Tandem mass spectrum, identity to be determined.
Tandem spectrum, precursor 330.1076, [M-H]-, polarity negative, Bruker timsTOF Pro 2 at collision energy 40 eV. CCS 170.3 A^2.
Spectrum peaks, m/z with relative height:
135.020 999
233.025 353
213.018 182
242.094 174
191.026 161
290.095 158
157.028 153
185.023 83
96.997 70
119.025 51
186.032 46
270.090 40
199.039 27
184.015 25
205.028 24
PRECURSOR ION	C14H15F3N3O3-
FRAGMENTS	290.095 C14H13FN3O3-; 270.090 C14H12N3O3-; 135.020 C6H3N2O2-; 119.025 C6H3N2O-
FORMULA	C14H16F3N3O3
RDBE	7
NAME	N-(2-methylpropyl)-2-{2-oxo-2H,3H-[1,3]oxazolo[4,5-b]pyridin-3-yl}-N-(2,2,2-trifluoroethyl)acetamide
SMILES	CC(C)CN(CC(F)(F)F)C(=O)Cn1c(=O)oc2cccnc21
